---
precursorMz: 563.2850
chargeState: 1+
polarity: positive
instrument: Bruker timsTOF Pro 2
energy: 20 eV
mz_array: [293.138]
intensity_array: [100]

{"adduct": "[2M+Na]+", "formula": "C15H18N4O", "fragments": "293.138 C15H18N4NaO+", "rdbe": "9"}
